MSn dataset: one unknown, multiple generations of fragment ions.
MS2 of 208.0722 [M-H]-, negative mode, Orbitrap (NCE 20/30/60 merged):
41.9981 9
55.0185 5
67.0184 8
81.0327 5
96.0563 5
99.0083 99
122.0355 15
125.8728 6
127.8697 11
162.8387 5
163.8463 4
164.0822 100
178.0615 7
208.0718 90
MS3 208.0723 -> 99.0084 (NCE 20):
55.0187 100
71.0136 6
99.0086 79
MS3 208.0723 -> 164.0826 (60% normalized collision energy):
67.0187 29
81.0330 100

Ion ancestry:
C9H10N3O3- -(C5H7N3)-> C4H3O3-
C9H10N3O3- -(CO2)-> C8H10N3O-
State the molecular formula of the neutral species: C9H11N3O3
Structural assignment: Cn1ccc(N2CC(C(=O)O)CC2=O)n1
